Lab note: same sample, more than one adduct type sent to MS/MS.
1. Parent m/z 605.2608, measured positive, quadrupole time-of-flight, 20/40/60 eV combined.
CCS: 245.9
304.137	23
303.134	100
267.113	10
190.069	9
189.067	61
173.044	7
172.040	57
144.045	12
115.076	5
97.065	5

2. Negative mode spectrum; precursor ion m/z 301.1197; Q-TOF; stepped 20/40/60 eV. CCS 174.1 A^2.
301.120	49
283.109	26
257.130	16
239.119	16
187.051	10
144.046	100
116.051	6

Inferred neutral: 302.1268 from 605.2608 as [2M+H]+; 302.1270 from 301.1197 as [M-H]-
Question: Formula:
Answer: C16H18N2O4
Question: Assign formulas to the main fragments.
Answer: from the [M-H]- precursor, 283.109 C16H15N2O3-, 257.130 C15H17N2O2-, 239.119 C15H15N2O-, 187.051 C10H7N2O2-, 144.046 C9H6NO-
Question: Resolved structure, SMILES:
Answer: CC(C)(CCC(=O)O)NC(=O)c1cc2ccccc2c(=O)[nH]1
